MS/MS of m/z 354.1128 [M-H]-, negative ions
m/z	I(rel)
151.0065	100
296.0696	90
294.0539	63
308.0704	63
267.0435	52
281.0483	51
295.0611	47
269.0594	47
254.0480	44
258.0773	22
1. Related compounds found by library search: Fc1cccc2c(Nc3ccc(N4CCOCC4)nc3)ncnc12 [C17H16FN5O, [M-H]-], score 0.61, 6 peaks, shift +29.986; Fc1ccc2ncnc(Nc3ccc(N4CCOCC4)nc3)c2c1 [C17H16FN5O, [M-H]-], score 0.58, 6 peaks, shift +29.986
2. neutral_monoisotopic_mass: 355.1200
3. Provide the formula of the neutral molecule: C18H18ClN5O
4. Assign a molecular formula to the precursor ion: C18H17ClN5O-
5. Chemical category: Aniline and substituted anilines
6. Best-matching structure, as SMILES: OCCCNc1cc(-c2ccnc(Nc3cccc(Cl)c3)n2)ccn1
7. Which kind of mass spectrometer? Orbitrap ID-X
8. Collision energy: NCE 60%
